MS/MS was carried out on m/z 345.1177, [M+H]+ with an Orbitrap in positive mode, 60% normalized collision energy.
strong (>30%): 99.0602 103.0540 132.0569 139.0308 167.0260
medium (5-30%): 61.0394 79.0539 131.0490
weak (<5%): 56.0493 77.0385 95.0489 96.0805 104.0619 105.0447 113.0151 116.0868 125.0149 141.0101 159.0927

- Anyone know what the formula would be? C16H19ClF2N2O2
- What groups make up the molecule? urea; benzene ring; aryl chloride
- Annotated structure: O=C(NC1CCC(F)(F)CC1)NC1CCOc2c(Cl)cccc21
